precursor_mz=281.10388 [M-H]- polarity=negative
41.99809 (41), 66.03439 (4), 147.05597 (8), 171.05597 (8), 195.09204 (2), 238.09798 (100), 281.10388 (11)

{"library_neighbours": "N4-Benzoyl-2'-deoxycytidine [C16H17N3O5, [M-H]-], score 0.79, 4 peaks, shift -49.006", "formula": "C15H14N4O2", "diagnostic_ions": "41.99809 = cyanate", "smiles": "CC(=C1C(=O)Nc2ccc(NC(N)=O)cc21)c1ccc[nH]1", "instrument": "Orbitrap ID-X", "collision_energy": "NCE 30%"}
